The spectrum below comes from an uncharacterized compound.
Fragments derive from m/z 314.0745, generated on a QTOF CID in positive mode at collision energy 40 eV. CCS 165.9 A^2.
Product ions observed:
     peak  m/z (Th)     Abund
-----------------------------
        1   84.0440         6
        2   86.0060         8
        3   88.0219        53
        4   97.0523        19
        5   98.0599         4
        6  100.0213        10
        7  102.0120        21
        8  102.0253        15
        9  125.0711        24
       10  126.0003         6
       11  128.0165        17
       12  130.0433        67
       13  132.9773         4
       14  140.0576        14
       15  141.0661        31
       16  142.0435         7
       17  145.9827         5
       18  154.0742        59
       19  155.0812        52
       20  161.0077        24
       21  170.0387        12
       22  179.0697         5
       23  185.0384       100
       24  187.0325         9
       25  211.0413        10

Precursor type [M+H]+; M(neutral) = 314.0745 - 1.0073 = 313.0672 Da.
62 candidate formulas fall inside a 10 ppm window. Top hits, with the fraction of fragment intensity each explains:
C11H15N5O2S2 +1.6 ppm, 100%
C8H16FN5O3S2 -2.0 ppm, 100%
C9H20N3O3PS2 -3.7 ppm, 98%
Result: C11H15N5O2S2 (+1.6 ppm, RDBE 7). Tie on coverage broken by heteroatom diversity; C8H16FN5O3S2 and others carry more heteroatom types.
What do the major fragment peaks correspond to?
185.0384 C7H9N2O2S+, loss of C4H7N3S
155.0812 C7H11N2O2+, loss of C4H5N3S2
141.0661 C6H9N2O2+, loss of C5H7N3S2
130.0433 C4H8N3S+, loss of C7H8N2O2S
125.0711 C6H9N2O+, loss of C5H7N3OS2
Fragments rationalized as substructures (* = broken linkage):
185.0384 *SCc1cc(=O)n(C)c(=O)n1C
155.0812 *Cc1cc(=O)n(C)c(=O)n1C
141.0661 *c1cc(=O)n(C)c(=O)n1C
130.0433 *c1nnc(NCC)s1
Structure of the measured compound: 6-({[5-(ethylamino)-1,3,4-thiadiazol-2-yl]sulfanyl}methyl)-1,3-dimethyl-1,2,3,4-tetrahydropyrimidine-2,4-dione, C11H15N5O2S2, CCNc1nnc(SCc2cc(=O)n(C)c(=O)n2C)s1.
